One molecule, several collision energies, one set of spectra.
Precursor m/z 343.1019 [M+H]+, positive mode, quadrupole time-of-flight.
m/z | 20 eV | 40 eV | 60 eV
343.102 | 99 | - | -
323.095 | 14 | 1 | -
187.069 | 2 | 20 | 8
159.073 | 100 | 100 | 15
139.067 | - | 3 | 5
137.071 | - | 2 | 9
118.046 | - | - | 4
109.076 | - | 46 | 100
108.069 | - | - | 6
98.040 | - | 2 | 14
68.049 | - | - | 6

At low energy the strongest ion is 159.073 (C7H9F2N2+), but at high energy 109.076 (C6H9N2+) outgrows it.
Write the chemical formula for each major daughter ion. 323.095 C14H13F2N4O3+; 159.073 C7H9F2N2+; 109.076 C6H9N2+; 98.040 C5H5FN+. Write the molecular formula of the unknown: C14H13F3N4O3. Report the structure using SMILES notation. Cc1nn(C(F)F)c(C)c1CC(=O)Nc1ccc(F)cc1[N+](=O)[O-]. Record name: 2-[1-(difluoromethyl)-3,5-dimethyl-1H-pyrazol-4-yl]-N-(4-fluoro-2-nitrophenyl)acetamide.
